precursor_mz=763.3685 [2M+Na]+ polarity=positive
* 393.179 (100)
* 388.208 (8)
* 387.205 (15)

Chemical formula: C21H26N2O4. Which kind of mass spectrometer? Bruker timsTOF Pro 2. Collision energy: stepped 20/40/60 eV. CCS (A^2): 266.7.
